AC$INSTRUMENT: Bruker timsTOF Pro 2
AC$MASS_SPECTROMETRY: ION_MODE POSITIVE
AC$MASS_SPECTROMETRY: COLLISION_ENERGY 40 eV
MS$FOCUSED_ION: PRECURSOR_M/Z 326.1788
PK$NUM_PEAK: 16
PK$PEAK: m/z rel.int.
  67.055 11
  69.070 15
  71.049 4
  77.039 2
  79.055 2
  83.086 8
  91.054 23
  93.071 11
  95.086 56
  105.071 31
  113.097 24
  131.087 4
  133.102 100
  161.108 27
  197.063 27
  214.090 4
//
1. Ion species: [M+H]+
2. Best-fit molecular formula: C17H27NO3S
3. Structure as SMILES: CC(NS(=O)(=O)c1ccc(C(C)(C)C)cc1)C1CCOCC1
